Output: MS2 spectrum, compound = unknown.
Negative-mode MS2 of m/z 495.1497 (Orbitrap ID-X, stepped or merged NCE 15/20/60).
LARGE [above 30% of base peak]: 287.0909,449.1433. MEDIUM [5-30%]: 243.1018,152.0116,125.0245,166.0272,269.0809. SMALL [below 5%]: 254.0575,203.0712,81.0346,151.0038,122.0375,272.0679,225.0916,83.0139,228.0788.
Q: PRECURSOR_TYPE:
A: [M+HCOO]-
Q: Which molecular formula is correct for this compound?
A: C22H26O10
Q: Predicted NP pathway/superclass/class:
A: Shikimates and Phenylpropanoids; Flavonoids; Chalcones
Q: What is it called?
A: Asebotin
Q: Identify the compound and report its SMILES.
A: COc1cc(O)c(C(=O)CCc2ccc(O)cc2)c(OC2OC(CO)C(O)C(O)C2O)c1
Q: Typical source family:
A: Ericaceae
